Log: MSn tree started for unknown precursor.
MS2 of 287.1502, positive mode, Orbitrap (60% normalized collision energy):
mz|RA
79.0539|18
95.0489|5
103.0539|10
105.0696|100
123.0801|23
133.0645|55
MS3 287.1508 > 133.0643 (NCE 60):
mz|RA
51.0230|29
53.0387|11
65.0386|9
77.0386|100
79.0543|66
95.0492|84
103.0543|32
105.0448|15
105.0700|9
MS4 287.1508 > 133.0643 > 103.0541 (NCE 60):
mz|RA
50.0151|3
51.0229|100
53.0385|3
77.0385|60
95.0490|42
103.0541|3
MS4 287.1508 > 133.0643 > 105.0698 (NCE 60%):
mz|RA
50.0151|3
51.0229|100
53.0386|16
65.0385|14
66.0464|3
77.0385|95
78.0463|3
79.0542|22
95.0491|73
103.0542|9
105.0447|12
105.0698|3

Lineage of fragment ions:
C15H19N4O2+ -(C6H10N4O)-> C9H9O+ -(CH2O)-> C8H7+
C15H19N4O2+ -(C6H10N4O)-> C9H9O+ -(CO)-> C8H9+
{"adduct": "[M+H]+", "formula": "C15H18N4O2", "smiles": "Cc1ccc(C)c(C(=O)N2CC(n3cc(CO)nn3)C2)c1"}
